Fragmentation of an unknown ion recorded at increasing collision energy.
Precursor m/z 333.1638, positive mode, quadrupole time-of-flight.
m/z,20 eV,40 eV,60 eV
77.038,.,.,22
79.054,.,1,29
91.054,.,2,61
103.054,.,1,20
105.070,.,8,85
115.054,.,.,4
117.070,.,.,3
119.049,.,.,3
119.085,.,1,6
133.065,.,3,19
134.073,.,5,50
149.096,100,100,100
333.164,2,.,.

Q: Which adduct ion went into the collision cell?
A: [M+H]+
Q: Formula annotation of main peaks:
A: 149.096 C10H13O+; 134.073 C9H10O+; 133.065 C9H9O+; 105.070 C8H9+; 103.054 C8H7+; 91.054 C7H7+; 77.038 C6H5+
Q: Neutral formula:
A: C18H24N2O2S
Q: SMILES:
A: O(C)c1c(C)cc(CN(C)C(=O)Cc2csc(CC)n2)cc1C
